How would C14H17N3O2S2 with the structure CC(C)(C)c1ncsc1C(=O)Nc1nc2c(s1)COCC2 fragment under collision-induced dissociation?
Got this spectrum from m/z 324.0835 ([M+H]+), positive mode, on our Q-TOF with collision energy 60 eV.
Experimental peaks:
STRONG (over 30%):
127.045	153.012
MEDIUM (5 to 30%):
85.970	86.006	112.022	126.038	142.069	155.009	183.023
WEAK (up to 5%):
85.011	94.029	98.006	113.042	140.053
Collision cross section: 178.3
